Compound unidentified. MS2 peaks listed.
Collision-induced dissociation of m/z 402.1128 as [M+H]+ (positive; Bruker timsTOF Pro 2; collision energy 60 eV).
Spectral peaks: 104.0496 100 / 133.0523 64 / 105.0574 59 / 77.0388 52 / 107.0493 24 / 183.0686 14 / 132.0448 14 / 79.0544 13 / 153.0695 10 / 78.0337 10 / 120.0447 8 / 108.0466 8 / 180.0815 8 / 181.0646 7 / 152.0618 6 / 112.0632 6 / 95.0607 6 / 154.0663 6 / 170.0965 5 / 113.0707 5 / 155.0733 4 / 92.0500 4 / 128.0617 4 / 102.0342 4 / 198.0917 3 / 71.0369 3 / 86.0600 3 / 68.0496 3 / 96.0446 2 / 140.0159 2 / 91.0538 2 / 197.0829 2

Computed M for [M+H]+: 402.1128 - 1.0073 = 401.1055
formula_candidates=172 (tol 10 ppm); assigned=C19H19N3O5S; error=+2.4 ppm; rdbe=12
Fragment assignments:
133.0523 C8H7NO+, loss of C11H13N2O4S
132.0448 C8H6NO+, loss of C11H14N2O4S
120.0447 C7H6NO+, loss of C12H14N2O4S
107.0493 C7H7O+, loss of C12H13N3O4S
105.0574 C7H7N+, loss of C12H13N2O5S
104.0496 C7H6N+, loss of C12H14N2O5S
79.0544 C6H7+, loss of C13H13N3O5S
78.0337 C5H4N+, loss of C14H16N2O5S
77.0388 C6H5+, loss of C13H15N3O5S; phenyl
Give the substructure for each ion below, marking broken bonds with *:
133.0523 *CC(=O)Nc1ccc(*)cc1
132.0448 *CC(=O)Nc1ccc(*)cc1
120.0447 *C(=O)Nc1ccc(*)cc1
107.0493 *COc1ccccc1
Identified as N-{4-[(3,4-dimethyl-1,2-oxazol-5-yl)sulfamoyl]phenyl}-2-phenoxyacetamide (C19H19N3O5S); SMILES: Cc1noc(NS(=O)(=O)c2ccc(NC(=O)COc3ccccc3)cc2)c1C
